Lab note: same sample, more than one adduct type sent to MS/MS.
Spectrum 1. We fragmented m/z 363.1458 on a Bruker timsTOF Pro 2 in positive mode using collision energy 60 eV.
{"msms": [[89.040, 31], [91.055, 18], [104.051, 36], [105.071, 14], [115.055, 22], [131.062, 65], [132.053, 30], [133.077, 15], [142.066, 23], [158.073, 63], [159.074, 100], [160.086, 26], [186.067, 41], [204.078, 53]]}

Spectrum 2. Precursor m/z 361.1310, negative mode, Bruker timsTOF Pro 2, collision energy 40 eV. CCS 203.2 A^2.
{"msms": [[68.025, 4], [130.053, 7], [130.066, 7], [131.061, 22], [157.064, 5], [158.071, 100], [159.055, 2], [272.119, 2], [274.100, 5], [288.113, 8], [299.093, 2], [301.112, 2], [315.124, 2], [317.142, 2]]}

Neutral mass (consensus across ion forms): 362.1385 from 363.1458 as [M+H]+; 362.1383 from 361.1310 as [M-H]-
FORMULA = C20H18N4O3
FRAGMENTS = from the [M-H]- precursor, 288.113 C18H14N3O-; 274.100 C17H12N3O-; 158.071 C9H8N3-; 130.066 C9H8N-; 68.025 C2H2N3-
SMILES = C(=O)(O)C1Cc2ccccc2CN1C(=O)c1ccc(-n2cncn2)cc1C
